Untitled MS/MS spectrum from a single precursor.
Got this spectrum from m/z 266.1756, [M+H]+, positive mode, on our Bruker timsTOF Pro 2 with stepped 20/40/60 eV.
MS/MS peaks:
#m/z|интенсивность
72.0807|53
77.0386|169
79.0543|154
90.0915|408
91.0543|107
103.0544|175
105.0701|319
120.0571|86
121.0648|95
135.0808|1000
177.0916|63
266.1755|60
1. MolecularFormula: C15H23NO3
2. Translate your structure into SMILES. CCC(CO)NC(=O)CC(C)c1cccc(OC)c1
